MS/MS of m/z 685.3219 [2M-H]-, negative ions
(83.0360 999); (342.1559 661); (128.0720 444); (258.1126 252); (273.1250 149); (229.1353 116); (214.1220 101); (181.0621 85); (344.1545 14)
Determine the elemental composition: C17H21N5O3. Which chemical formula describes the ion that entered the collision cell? C34H41N10O6-. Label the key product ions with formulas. 342.1559 C17H20N5O3-; 258.1126 C15H16NO3-; 214.1220 C14H16NO-; 128.0720 C6H10NO2-; 83.0360 C2H3N4-. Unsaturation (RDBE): 10. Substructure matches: carboxylic acid, amide, benzene ring, piperidine. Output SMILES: n1nc(C)n(C(Cc2ccccc2)C(=O)N2CCCC(C(=O)O)C2)n1. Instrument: Bruker timsTOF Pro 2. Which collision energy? 60 eV. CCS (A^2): 248.7.
